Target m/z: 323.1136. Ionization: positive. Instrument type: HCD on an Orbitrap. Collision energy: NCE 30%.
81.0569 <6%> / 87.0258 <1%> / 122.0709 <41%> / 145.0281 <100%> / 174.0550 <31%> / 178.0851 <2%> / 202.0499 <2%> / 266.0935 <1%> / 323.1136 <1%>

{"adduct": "[M+H]+", "formula": "C17H14N4O3", "fragments": "174.0550 C10H8NO2+; 145.0281 C9H5O2+; 122.0709 C6H8N3+; 81.0569 C5H7N+", "smiles": "Cn1cccc1-c1noc(CNC(=O)c2cc3ccccc3o2)n1"}
